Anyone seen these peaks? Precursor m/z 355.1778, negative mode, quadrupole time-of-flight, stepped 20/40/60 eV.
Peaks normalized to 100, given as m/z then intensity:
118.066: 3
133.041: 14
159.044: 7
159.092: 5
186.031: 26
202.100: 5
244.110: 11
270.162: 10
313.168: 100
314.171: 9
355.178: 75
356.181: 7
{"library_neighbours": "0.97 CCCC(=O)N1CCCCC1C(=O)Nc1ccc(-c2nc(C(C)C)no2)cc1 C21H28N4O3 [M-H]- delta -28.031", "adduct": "[M-H]-", "formula": "C19H24N4O3", "smiles": "CC(=O)N1CCCCC1C(=O)Nc1ccc(-c2nc(C(C)C)no2)cc1"}
